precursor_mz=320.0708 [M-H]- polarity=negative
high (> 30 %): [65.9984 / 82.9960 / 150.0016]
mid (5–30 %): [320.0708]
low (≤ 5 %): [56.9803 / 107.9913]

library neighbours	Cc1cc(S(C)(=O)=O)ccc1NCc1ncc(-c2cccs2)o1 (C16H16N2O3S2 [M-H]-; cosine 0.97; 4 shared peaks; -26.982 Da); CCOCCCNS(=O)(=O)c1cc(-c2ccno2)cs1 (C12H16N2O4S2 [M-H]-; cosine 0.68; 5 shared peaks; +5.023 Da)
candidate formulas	C12H17F2N3OS2 (-0.1 ppm), C14H15N3O4S (-0.8 ppm), C12H17FNO6P (+1.0 ppm), C14H13ClFN5O (-3.7 ppm), C15H16NO5P (+4.6 ppm); 37 CHNOPSFCl formulas within 5 ppm
formula	C14H15N3O4S
precursor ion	C14H14N3O4S-
groups	amide, alcohol, piperidine, thiophene
smiles	NC(=O)C1(O)CCN(C(=O)c2cc(-c3cccs3)on2)CC1
instrument	Orbitrap ID-X, MSn scans merged into one pseudo-MS2
collision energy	NCE 20/30/40/60 merged
